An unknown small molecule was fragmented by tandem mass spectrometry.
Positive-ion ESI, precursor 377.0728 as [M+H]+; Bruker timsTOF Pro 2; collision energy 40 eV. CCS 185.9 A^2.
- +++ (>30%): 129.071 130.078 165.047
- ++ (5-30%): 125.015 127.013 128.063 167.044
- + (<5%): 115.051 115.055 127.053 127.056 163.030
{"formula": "C18H17ClN2O3S", "smiles": "O=S(=O)(Cc1noc2ccccc12)NC(c1ccc(Cl)cc1)C1CC1", "name": "1-(1,2-benzoxazol-3-yl)-N-[(4-chlorophenyl)(cyclopropyl)methyl]methanesulfonamide"}
